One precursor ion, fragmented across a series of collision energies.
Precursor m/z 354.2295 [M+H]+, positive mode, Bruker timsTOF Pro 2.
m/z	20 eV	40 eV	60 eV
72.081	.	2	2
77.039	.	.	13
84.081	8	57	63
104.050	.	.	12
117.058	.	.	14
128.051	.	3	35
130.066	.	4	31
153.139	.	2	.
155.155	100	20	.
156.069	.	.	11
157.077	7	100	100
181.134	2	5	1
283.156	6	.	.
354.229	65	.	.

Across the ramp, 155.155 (C9H19N2+) is the base peak at the low end and 157.077 (C10H9N2+) at the high end.
FORMULA	C20H27N5O
SMILES	c1ccccc1-n1cc(CNC(=O)N2CCCC2CN2CCCC2)cn1
